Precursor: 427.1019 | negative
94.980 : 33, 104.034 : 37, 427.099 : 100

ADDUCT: [M+Cl]-
FORMULA: C20H25ClN2O2S
RDBE: 9
INSTRUMENT: Orbitrap ID-X
COLLISION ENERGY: NCE 15/20/60 merged
